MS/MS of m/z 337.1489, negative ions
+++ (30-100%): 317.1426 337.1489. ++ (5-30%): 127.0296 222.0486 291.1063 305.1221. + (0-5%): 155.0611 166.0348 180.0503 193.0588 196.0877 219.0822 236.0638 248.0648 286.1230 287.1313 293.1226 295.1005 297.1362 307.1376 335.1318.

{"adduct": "[M-H]-", "candidate_formulas": "C20H28Cl2 (-1.9 ppm), C16H20F2N4O2 (+2.2 ppm), C16H23FN4OS (-4.4 ppm); 45 CHNOPSFCl formulas within 10 ppm", "formula": "C16H20F2N4O2", "fragments": "317.1426 C16H18FN4O2-, 305.1221 C15H15F2N4O-, 291.1063 C14H13F2N4O-, 287.1313 C15H16FN4O-, 286.1230 C15H15FN4O-, 222.0486 C10H6F2N3O-, 166.0348 C8H4F2N2-, 127.0296 C8H3N2-", "smiles": "CC1CN(CCO)CCN1C(=O)c1ccc2[nH]c(C(F)F)nc2c1", "instrument": "Bruker timsTOF Pro 2", "collision_energy": "40 eV", "ccs": "185.0"}
